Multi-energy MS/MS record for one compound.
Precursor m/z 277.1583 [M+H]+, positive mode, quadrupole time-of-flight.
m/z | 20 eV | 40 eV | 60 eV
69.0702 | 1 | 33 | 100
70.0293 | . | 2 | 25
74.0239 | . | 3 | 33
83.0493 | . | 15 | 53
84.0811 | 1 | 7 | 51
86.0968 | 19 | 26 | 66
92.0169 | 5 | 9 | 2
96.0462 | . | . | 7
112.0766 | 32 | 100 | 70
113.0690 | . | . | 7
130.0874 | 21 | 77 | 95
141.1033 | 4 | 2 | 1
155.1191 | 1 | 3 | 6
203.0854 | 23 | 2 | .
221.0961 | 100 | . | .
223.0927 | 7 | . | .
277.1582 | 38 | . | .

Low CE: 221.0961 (C8H17N2O3S+) most intense. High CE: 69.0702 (C5H9+) most intense.
FORMULA	C12H24N2O3S
SMILES	CC1CCN(C(=O)NCCS(=O)(=O)C(C)(C)C)C1
